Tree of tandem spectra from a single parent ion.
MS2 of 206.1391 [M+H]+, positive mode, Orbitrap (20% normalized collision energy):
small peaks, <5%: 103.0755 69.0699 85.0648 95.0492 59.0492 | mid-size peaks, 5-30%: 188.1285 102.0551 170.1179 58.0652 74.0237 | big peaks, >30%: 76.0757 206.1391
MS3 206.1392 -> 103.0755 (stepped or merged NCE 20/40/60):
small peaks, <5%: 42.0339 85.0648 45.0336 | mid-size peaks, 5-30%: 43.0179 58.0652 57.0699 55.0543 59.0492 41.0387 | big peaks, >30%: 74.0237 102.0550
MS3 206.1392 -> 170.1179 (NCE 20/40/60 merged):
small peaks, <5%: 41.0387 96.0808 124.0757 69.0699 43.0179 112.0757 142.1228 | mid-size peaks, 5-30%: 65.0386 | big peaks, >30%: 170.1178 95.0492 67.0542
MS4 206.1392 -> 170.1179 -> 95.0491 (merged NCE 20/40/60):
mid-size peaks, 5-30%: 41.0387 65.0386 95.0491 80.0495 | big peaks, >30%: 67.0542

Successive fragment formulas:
C9H20NO4+ -(C4H9NO2)-> C5H11O2+
C9H20NO4+ -(H4O2)-> C9H16NO2+ -(C3H9NO)-> C6H7O+
Elemental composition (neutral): C9H19NO4. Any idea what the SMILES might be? CC(C)(CO)C(O)C(=O)NCCCO.
